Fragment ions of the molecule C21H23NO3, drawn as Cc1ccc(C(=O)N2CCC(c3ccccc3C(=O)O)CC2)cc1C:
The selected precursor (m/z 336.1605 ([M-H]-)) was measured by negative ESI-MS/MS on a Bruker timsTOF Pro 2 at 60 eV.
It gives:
<peakList>
<peak mz="77.041" intensity="4"/>
<peak mz="105.071" intensity="30"/>
<peak mz="117.070" intensity="6"/>
<peak mz="130.068" intensity="6"/>
<peak mz="133.066" intensity="11"/>
<peak mz="142.064" intensity="7"/>
<peak mz="147.081" intensity="26"/>
<peak mz="156.081" intensity="3"/>
<peak mz="158.097" intensity="9"/>
<peak mz="171.068" intensity="4"/>
<peak mz="172.076" intensity="100"/>
<peak mz="174.093" intensity="22"/>
</peakList>
CCS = 191.6
